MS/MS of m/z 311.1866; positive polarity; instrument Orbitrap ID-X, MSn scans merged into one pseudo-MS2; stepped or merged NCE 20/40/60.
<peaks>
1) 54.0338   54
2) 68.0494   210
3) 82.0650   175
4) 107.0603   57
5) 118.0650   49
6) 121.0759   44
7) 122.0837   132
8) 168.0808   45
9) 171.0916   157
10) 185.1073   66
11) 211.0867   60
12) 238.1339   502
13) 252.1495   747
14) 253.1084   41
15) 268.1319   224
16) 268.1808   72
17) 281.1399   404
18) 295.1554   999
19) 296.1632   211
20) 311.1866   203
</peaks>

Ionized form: [M+H]+. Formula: C18H22N4O. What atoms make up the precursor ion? C18H23N4O+. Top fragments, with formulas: 295.1554 C17H19N4O+; 281.1399 C16H17N4O+; 268.1319 C15H16N4O+; 252.1495 C16H18N3+; 238.1339 C15H16N3+. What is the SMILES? CC(C)(C)c1cc(Nc2ccc(C(N)=O)cc2)nc(C2CC2)n1.
